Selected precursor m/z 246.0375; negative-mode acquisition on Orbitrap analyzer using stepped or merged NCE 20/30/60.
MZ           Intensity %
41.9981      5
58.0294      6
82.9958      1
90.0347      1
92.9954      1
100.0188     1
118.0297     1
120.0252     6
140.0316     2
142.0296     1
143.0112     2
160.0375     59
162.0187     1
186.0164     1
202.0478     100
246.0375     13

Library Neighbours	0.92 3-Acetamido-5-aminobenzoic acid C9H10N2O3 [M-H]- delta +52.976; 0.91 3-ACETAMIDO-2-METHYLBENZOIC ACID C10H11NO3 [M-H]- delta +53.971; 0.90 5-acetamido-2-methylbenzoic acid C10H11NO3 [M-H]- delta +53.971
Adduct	[M-H]-
Formula	C10H8F3NO3
Fragments	202.0478 C9H7F3NO-, 160.0375 C7H5F3N-, 58.0294 C2H4NO-, 41.9981 CNO-
Smiles	CC(=O)Nc1cc(C(=O)O)cc(C(F)(F)F)c1
Name	3-acetamido-5-(trifluoromethyl)benzoic acid
